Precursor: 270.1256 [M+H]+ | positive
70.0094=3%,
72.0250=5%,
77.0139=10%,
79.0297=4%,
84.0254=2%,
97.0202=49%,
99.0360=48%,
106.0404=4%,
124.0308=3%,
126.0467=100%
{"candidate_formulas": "C14H20ClNO2 (+0.2 ppm), C12H16FN3O3 (+2.8 ppm), C10H18F3N3S (+3.6 ppm), C7H17ClFN7O (+6.0 ppm), C7H19N5O4S (+9.5 ppm); 19 CHNOPSFCl formulas within 10 ppm", "formula": "C12H16FN3O3", "fragments": "126.0467 C5H5FN3+; 106.0404 C5H4N3+; 99.0360 C4H4FN2+; 97.0202 C4H2FN2+; 77.0139 C4HN2+", "smiles": "O=C(O)C(CNc1ncc(F)cn1)C1CCOCC1", "instrument": "Bruker timsTOF Pro 2", "collision_energy": "60 eV"}
